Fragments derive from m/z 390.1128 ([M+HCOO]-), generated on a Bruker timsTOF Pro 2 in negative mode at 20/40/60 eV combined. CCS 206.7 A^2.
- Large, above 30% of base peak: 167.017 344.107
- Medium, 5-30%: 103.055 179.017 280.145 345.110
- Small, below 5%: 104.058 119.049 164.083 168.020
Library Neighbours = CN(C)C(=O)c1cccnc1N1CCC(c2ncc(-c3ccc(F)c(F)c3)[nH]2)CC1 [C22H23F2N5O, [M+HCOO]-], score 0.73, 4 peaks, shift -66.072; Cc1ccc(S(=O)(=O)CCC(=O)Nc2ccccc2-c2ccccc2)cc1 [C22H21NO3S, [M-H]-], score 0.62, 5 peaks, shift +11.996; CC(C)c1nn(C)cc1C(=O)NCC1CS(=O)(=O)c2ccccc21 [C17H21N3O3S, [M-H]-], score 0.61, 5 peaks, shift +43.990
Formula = C17H19N3O3S
Neutral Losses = CH2O2 (formic acid from the adduct) to 344.107
Smiles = C1CC1c1nn(C)cc1C(=O)NCC1CS(=O)(=O)c2ccccc21
